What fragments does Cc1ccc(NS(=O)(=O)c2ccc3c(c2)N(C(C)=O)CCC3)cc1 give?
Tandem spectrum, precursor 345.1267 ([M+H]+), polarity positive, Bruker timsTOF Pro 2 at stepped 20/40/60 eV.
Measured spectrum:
mass/charge | norm. int.
----- | -----
77.039 | 4
79.055 | 3
106.065 | 54
107.073 | 100
110.072 | 3
122.063 | 2
132.081 | 6
133.088 | 4
146.060 | 3
164.083 | 7
174.092 | 7
211.123 | 4
239.155 | 4
281.165 | 5
345.127 | 10
Ion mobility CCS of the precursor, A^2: 177.3
